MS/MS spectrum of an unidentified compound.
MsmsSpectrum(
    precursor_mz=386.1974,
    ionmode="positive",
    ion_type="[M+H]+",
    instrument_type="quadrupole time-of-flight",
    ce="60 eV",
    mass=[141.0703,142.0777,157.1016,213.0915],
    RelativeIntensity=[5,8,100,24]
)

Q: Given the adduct [M+H]+, what is the neutral mass? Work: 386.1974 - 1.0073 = 385.1901 Da.
Considering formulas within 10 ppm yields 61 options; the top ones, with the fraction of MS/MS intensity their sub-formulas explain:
C22H27NO5 +3.1 ppm, 100%
C20H24FN5O2 -3.3 ppm, 100%
C21H28N3O2P -4.6 ppm, 100%
Parsimony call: C22H27NO5 (+3.1 ppm, RDBE 10) beats C20H24FN5O2, which covers the fragments equally but needs more heteroatom kinds.
Explaining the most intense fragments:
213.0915 C14H13O2+, loss of C8H15NO3
157.1016 C12H13+, loss of C10H15NO5
142.0777 C11H10+, loss of C11H18NO5
141.0703 C11H9+, loss of C11H19NO5
Fragment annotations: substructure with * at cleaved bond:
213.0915 *C(=O)c1ccc(-c2cccc(C(C)C)c2)o1
Note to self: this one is CC(C)c1cccc(-c2ccc(C(=O)N(CCC(=O)O)C3CCOCC3)o2)c1, C22H27NO5.
